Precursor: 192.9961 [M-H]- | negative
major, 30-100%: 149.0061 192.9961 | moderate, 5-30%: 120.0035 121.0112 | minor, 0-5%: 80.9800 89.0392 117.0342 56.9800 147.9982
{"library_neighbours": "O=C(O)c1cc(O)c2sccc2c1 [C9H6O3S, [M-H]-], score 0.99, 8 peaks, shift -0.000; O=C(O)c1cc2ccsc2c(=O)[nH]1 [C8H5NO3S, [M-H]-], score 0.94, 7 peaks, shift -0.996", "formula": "C9H6O3S", "neutral_losses": "CO2 (carbon dioxide) to 149.0061", "smiles": "O=C(O)c1cc(O)c2ccsc2c1", "instrument": "Orbitrap ID-X", "collision_energy": "NCE 20/30/60 merged"}
